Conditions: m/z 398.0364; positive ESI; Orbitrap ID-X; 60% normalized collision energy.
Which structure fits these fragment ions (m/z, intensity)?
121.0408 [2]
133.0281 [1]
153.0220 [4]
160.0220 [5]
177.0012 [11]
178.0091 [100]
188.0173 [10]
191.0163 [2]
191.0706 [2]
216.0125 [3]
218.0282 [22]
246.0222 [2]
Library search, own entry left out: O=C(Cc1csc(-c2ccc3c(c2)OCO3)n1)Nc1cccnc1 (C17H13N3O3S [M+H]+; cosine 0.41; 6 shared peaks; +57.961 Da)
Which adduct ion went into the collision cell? [M+H]+
Neutral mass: 397.0288
Provide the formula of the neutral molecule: C19H12ClN3O3S
What's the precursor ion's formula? C19H13ClN3O3S+
MS2 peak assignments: 188.0173 C10H6NOS+; 160.0220 C9H6NS+; 153.0220 C7H6ClN2+
Top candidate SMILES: Clc1ccccc1-c1noc(Cc2nc(-c3ccc4c(c3)OCO4)cs2)n1
